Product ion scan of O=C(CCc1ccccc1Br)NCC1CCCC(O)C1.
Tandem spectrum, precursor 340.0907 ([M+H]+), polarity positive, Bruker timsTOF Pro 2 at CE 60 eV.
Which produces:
big peaks, over 30%: 104.062 [C8H8+]
mid-size peaks, 5 to 30%: 67.055 [C5H7+]	77.039 [C6H5+]	78.046 [C6H6+]	93.070 [C7H9+]	95.086 [C7H11+]	103.054 [C8H7+]	168.965 [C7H6Br+]	182.981 [C8H8Br+]
small peaks, up to 5%: 112.112 [C7H14N+]
CCS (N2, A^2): 167.3
